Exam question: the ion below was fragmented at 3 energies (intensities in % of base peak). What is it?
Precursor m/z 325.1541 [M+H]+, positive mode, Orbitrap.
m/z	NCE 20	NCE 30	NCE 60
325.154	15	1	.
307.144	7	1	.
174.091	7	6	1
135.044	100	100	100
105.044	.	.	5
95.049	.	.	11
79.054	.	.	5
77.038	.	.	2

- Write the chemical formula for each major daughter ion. 135.044 C8H7O2+; 95.049 C6H7O+
- Elemental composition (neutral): C19H20N2O3
- Top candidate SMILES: COc1ccccc1C(=O)NC1CCN(c2ccc(C)cc2)C1=O
